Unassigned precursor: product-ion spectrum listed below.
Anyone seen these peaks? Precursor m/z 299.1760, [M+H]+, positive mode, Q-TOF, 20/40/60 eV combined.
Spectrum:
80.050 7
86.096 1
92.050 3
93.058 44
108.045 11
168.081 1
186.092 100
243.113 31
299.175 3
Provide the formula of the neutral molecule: C18H22N2O2. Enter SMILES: CC(C)(C)NCC(=O)Nc1ccccc1Oc1ccccc1.
